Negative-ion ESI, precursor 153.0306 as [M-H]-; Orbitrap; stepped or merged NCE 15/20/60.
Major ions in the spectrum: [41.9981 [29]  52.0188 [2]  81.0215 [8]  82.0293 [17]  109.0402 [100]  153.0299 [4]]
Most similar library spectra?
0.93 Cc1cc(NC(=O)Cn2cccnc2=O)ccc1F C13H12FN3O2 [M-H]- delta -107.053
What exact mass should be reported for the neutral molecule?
154.0378
Formulas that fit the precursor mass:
C6H6N2O3 (+0.2 ppm), C4H8F2N2S (+1.6 ppm)
Identify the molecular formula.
C6H6N2O3
Composition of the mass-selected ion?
C6H5N2O3-
List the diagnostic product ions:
41.9981 = cyanate
Best-matching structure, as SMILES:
O=C(O)Cn1cccnc1=O
